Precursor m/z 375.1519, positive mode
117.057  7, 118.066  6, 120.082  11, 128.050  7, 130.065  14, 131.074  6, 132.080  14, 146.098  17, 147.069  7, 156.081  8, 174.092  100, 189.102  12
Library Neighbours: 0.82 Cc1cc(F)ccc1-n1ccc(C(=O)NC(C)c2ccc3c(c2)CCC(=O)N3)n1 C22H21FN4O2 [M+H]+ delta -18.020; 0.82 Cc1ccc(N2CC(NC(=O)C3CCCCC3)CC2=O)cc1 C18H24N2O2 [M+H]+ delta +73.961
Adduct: [M+H]+
Candidate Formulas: C20H20F2N2O3 (+1.1 ppm), C10H27ClN8OS2 (+2.3 ppm), C16H19FN8S (+2.4 ppm), C11H25F2N6O2PS (-5.1 ppm); 101 CHNOPSFCl formulas within 10 ppm
Formula: C20H20F2N2O3
Fragments: 189.102 C11H13N2O+; 156.081 C11H10N+; 132.080 C9H10N+; 130.065 C9H8N+; 128.050 C9H6N+; 117.057 C8H7N+
Groups: amide, lactam, methoxy, benzene ring, aryl fluoride
Smiles: COC(C(=O)NC(C)c1ccc2c(c1)CCC(=O)N2)c1cc(F)cc(F)c1
Instrument: Bruker timsTOF Pro 2
Collision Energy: 60 eV
Ccs: 216.0
